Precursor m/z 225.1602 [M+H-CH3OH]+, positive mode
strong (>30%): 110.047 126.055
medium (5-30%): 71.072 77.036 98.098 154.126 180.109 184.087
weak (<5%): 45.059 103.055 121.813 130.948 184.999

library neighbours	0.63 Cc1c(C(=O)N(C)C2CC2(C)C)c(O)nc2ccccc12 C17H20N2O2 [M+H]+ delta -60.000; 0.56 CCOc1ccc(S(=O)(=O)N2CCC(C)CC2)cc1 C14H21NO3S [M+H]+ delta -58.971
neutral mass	256.1787
formula	C13H24N2O3
fragments	126.055 C6H8NO2+; 110.047 C5H6N2O+; 98.098 C6H12N+; 71.072 C4H9N+
smiles	COCCN1CCC(=O)NC(CC(C)(C)C)C1=O
instrument	Bruker timsTOF Pro 2
collision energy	40 eV
ccs	153.6
